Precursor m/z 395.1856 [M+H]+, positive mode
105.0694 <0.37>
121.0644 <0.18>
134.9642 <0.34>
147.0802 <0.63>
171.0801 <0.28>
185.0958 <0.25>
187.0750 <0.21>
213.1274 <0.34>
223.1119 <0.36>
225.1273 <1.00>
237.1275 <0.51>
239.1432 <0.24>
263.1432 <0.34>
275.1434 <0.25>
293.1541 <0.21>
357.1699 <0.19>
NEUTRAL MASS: 394.1792
FORMULA: C21H27FO6
FRAGMENTS: 237.1275 C17H17O+, 225.1273 C16H17O+, 147.0802 C10H11O+
NAME: triamcinolone
SMILES: CC12C=CC(=O)C=C1CCC1C3CC(O)C(O)(C(=O)CO)C3(C)CC(O)C12F
INSTRUMENT: Orbitrap ID-X
COLLISION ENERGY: NCE 30%
